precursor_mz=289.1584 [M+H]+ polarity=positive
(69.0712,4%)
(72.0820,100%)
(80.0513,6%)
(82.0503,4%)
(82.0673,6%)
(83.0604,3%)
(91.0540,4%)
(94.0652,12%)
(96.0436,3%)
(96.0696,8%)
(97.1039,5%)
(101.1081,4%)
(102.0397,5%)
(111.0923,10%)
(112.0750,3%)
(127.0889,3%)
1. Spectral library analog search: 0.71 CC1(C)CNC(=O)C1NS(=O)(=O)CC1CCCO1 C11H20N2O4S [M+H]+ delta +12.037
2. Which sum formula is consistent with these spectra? C13H24N2O3S
3. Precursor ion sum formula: C13H25N2O3S+
4. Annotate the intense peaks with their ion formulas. 111.0923 C6H11N2+; 96.0696 C5H8N2+; 94.0652 C6H8N+; 82.0673 C5H8N+; 72.0820 C4H10N+
5. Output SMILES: C1NC(=O)C(NS(=O)(=O)CC2CCCCC2)C1(C)C
6. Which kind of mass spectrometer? Bruker timsTOF Pro 2
7. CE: 60 eV
8. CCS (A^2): 169.3
